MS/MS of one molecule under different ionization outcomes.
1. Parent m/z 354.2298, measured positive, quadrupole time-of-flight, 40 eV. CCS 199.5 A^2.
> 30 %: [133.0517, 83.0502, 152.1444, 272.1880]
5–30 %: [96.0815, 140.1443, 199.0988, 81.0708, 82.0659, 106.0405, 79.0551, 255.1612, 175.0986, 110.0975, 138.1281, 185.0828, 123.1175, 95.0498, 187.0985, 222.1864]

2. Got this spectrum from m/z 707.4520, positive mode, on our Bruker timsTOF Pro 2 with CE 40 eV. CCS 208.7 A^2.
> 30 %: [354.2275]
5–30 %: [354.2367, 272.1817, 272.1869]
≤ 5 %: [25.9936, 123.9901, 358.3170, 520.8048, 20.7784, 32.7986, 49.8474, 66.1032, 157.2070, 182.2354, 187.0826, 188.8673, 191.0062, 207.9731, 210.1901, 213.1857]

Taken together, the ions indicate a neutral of 353.2225 from 354.2298 as [M+H]+, 353.2224 from 707.4520 as [2M+H]+.
Which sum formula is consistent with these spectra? C20H27N5O. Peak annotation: from the [2M+H]+ precursor, 354.2275 C20H28N5O+, 272.1869 C15H22N5+. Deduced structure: CC(C)C1N(c2cnc(C#N)cn2)CC12CCN(C(=O)C1CC1C)CC2.
